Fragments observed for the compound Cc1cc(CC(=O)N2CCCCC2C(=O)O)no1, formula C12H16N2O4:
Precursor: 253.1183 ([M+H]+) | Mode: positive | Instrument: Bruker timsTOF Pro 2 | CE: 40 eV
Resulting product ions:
(84.0818, 1.00), (96.0447, 0.39), (110.0607, 0.06), (130.0875, 0.07)
